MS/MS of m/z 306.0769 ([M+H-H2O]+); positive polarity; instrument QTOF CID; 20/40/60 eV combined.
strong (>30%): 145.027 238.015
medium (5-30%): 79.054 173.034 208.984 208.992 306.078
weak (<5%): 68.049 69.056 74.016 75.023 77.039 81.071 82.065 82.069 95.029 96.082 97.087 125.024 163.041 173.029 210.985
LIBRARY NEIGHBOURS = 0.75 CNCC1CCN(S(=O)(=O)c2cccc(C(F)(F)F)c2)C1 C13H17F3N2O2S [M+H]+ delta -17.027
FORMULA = C13H16F3NO3S
PRECURSOR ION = C13H15F3NO2S+
SMILES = O=S(=O)(NCCC1CCCO1)c1ccc(C(F)(F)F)cc1
